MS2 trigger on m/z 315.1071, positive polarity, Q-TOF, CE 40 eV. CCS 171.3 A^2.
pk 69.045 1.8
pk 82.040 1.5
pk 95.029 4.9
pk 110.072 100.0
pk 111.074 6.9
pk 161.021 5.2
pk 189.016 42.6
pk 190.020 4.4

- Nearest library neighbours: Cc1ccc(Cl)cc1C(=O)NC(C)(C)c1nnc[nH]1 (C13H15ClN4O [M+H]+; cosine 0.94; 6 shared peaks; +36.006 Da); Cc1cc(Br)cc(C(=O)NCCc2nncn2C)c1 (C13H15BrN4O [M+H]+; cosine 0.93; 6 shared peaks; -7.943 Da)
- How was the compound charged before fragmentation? [M+H]+
- Suggest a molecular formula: C13H13F3N4O2
- Which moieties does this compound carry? amide, benzene ring, trifluoromethyl
- Identify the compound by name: N-[2-(4-methyl-4H-1,2,4-triazol-3-yl)ethyl]-4-(trifluoromethoxy)benzamide
- SMILES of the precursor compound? Cn1cnnc1CCNC(=O)c1ccc(OC(F)(F)F)cc1
